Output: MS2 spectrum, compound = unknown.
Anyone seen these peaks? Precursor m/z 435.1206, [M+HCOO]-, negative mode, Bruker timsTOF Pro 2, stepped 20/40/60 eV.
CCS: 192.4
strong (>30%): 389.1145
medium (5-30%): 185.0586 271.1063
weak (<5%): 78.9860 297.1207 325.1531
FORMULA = C17H21F3N2O3S
SMILES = O=C(NCCN1CCS(=O)(=O)CC1)C1(c2ccc(C(F)(F)F)cc2)CC1
NAME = N-[2-(1,1-dioxo-1lambda6-thiomorpholin-4-yl)ethyl]-1-[4-(trifluoromethyl)phenyl]cyclopropane-1-carboxamide
